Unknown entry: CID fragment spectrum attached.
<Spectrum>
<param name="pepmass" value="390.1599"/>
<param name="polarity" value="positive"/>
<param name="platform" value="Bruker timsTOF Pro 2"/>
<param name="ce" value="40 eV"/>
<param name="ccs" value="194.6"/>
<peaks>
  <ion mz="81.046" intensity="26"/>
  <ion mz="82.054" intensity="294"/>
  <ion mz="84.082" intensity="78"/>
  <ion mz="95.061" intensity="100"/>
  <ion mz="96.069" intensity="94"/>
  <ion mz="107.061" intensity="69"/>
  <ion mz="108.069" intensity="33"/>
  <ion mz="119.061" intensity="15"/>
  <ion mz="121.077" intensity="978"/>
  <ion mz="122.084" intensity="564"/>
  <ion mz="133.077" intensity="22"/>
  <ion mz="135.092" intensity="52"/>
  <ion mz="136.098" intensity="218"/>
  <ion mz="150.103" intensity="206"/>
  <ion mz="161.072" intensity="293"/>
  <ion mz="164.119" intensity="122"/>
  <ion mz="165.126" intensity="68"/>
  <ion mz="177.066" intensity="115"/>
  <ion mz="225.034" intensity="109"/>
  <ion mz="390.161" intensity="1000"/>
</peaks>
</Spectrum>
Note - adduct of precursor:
[M+H]+
Elemental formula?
C18H23N5O3S
Structure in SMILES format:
c1cc2c(cc1S(=O)(=O)N(C)CC1CCc3nccn3C1)n(C)c(=O)n2C
